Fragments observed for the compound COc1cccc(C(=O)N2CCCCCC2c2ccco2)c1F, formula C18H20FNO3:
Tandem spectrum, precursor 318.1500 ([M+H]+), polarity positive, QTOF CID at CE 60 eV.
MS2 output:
74.0164:0.07
75.0238:0.15
77.0395:0.88
79.0553:0.22
81.0145:0.05
81.0345:0.15
81.0711:0.04
82.0220:0.07
91.0548:0.19
93.0706:0.04
95.0297:0.98
97.0455:0.16
107.0497:0.03
110.0168:1.00
112.0326:0.11
115.0549:0.03
125.0402:0.62
127.0557:0.03
153.0354:0.85
CCS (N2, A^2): 169.4
